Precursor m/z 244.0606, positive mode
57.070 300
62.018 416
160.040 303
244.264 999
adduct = [M+H-H2O]+
candidate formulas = C13H11NO5 (+0.6 ppm), C11H13F2NO2S (+1.5 ppm), C10H12FNO6 (-3.7 ppm), C6H14ClF2N5S (+4.7 ppm); 12 CHNOPSFCl formulas within 5 ppm
formula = C13H11NO5
class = Quinolines and derivatives / Quinoline carboxylic acids
name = oxolinic acid
smiles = CCn1cc(C(=O)O)c(=O)c2cc3c(cc21)OCO3
instrument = Orbitrap ID-X
collision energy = stepped or merged NCE 20/45/60
